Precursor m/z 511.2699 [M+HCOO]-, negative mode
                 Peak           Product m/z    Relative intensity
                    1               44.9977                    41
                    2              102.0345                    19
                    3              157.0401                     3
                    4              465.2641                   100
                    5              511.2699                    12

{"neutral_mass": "466.2733", "formula": "C30H34N4O", "fragments": "465.2641 C30H33N4O-, 102.0345 C7H4N-", "neutral_losses": "CH2O2 (formic acid from the adduct) to 465.2641", "class": "Organoheterocyclic compounds > Diazinanes > Piperazines", "smiles": "c1(-c2ccccc2)ccccc1N1CCN(CCCCCC(=O)NCc2ccc(C#N)cc2)CC1", "instrument": "Orbitrap ID-X", "collision_energy": "NCE 15/20/60 merged"}
